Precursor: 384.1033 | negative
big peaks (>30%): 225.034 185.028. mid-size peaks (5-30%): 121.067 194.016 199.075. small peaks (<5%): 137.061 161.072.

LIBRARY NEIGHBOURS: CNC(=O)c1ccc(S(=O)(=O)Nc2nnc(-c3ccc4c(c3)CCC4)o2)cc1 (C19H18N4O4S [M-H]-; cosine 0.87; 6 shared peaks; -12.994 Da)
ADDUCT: [M-H]-
FORMULA: C19H19N3O4S
PRECURSOR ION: C19H18N3O4S-
FRAGMENTS: 185.028 C8H9O3S-; 121.067 C8H9O-
RDBE: 12
SMILES: c12ccc(-c3nnc(NS(=O)(=O)c4cccc(COC)c4)o3)cc1CCC2
NAME: N-[5-(2,3-dihydro-1H-inden-5-yl)-1,3,4-oxadiazol-2-yl]-3-(methoxymethyl)benzene-1-sulfonamide
INSTRUMENT: Bruker timsTOF Pro 2
COLLISION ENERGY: 40 eV
CCS: 197.5
